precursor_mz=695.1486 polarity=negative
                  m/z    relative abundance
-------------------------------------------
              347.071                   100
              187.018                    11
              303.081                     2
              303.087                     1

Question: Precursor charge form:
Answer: [2M-H]-
Question: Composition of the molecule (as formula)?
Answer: C16H16N2O5S
Question: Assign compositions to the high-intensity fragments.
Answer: 187.018 C6H7N2O3S-
Question: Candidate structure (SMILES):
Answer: c1cc(NS(=O)(=O)c2cc(C(=O)O)cc3c2CCC3)cnc1OC
Question: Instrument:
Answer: Bruker timsTOF Pro 2
Question: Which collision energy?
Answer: 40 eV
Question: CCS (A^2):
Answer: 243.0
